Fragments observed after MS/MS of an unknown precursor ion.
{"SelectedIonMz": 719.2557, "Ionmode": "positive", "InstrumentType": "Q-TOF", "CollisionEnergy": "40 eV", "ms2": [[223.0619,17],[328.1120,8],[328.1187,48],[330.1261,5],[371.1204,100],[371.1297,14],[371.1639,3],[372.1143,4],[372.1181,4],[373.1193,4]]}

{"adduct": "[2M+Na]+", "formula": "C18H16N6O2", "smiles": "COc1cccc(-c2noc(NCc3cccc(-c4nnc[nH]4)c3)n2)c1"}
